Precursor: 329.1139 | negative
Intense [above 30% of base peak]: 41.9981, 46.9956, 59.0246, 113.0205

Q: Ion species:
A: [M-H]-
Q: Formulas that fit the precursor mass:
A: C15H20F2N2O2S (-0.5 ppm), C20H23ClS (+0.8 ppm), C17H24ClFOS (-2.6 ppm), C10H23FN4O3S2 (+4.9 ppm); 31 CHNOPSFCl formulas within 5 ppm
Q: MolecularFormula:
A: C15H20F2N2O2S
Q: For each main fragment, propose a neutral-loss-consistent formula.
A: 113.0205 C6H3F2-; 59.0246 CH3N2O-; 46.9956 CH3S-; 41.9981 CNO-
Q: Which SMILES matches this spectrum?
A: CSCC(C)NC(=O)NC1CCOC1c1ccc(F)c(F)c1
Q: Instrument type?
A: Orbitrap ID-X
Q: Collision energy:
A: NCE 60
